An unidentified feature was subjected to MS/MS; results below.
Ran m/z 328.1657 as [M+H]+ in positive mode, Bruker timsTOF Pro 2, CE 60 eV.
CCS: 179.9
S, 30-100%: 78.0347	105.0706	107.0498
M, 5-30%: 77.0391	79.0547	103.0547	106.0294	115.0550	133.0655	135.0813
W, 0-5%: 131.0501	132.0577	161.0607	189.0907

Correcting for [M+H]+, the parent compound comes out at 328.1657 - 1.0073 = 327.1584 Da.
Of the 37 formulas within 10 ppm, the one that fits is C18H21N3O3 (+0.4 ppm, RDBE 10).
Diagnostic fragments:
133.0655 C9H9O+, loss of C9H13N3O2
107.0498 C7H7O+, loss of C11H15N3O2; hydroxybenzyl
106.0294 C6H4NO+, loss of C12H18N2O2
105.0706 C8H9+, loss of C10H13N3O3
79.0547 C6H7+, loss of C12H15N3O3
78.0347 C5H4N+, loss of C13H18N2O3
77.0391 C6H5+, loss of C12H17N3O3; phenyl
The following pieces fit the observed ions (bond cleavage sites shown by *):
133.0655 *Cc1ccc(OCC)cc1
106.0294 *C(=O)c1ccccn1
79.0547 *c1ccc(*)cc1
78.0347 *c1ccccn1
Confirmed: CCOc1ccc(CC(CNC(=O)c2ccccn2)C(N)=O)cc1 (C18H21N3O3).
